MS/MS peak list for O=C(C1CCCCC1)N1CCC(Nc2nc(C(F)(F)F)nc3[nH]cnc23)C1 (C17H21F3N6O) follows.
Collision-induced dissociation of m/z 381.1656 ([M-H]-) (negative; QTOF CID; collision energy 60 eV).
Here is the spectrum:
107.0351 9
117.0198 9 C5HN4-
132.0313 73 C5H2N5-
201.0282 86
202.0345 100 C6H3F3N5-
214.0333 10 C7H3F3N5-
216.0499 6 C7H5F3N5-
226.0349 12 C8H3F3N5-
228.0500 27 C8H5F3N5-
240.0511 7 C9H5F3N5-
242.0673 18 C9H7F3N5-
254.0656 37 C10H7F3N5-
CCS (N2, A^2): 199.4
